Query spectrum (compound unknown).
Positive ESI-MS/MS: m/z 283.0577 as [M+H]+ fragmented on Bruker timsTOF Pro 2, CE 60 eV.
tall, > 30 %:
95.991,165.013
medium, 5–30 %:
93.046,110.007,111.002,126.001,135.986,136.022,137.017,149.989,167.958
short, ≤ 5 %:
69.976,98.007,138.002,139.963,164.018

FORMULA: C12H14N2O2S2
GROUPS: thioether, thiophene, pyrimidine
SMILES: Cn1c(SCC2CCCO2)nc2ccsc2c1=O
